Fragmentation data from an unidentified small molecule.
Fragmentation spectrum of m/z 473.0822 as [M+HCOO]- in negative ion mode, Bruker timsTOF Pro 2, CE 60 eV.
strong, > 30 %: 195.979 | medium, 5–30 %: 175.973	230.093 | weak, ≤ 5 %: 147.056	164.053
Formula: C18H16ClF3N4O3
Smiles: O=C(NCCOc1ncc(C(F)(F)F)cc1Cl)c1ccnc(NC(=O)C2CC2)c1
